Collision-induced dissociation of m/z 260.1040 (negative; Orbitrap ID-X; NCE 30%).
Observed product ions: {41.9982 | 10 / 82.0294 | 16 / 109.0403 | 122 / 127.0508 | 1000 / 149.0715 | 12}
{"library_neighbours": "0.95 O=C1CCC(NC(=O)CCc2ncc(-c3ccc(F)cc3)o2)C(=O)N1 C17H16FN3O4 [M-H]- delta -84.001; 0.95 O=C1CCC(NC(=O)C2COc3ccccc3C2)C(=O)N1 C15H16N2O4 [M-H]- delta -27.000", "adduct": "[M-H]-", "formula": "C13H15N3O3", "smiles": "O=C1CCC(NC(=O)CCc2cccnc2)C(=O)N1"}
